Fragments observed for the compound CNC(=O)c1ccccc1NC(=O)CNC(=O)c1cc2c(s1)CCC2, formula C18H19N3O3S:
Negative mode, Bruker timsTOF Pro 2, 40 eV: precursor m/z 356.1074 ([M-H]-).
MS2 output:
(92.0506 38) [C6H6N-] (102.0351 31) [C7H4N-] (123.0279 76) [C7H7S-] (134.0066 4) [C7H4NS-] (135.0275 8) [C8H7S-] (144.0325 11) [C8H4N2O-] (149.0723 35) [C8H9N2O-] (159.0567 100) [C9H7N2O-] (175.0514 7) [C9H7N2O2-] (199.0394 52) (206.0286 6) [C10H8NO2S-] (214.0628 47) [C11H8N3O2-].
Ion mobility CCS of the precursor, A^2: 194.8
